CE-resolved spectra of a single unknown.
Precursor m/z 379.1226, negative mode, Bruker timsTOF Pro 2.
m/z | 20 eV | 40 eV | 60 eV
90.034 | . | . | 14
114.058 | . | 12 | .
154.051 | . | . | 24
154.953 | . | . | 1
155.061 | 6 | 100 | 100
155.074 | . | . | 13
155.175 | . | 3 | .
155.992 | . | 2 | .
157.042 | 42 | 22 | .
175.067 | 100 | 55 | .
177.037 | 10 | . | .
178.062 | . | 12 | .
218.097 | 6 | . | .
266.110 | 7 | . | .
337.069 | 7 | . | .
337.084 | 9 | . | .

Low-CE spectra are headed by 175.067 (C10H8FN2-); high-CE spectra are headed by 155.061 (C10H7N2-).
Q: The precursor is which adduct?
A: [M+HCOO]-
Q: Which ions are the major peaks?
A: 178.062 C8H8N3O2-; 175.067 C10H8FN2-; 157.042 C6H6FN2O2-; 155.061 C10H7N2-
Q: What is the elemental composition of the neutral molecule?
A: C16H16F2N4O2
Q: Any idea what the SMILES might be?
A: FC1CC(C(N)=O)N(C(=O)c2cnn(-c3ccccc3F)c2C)C1
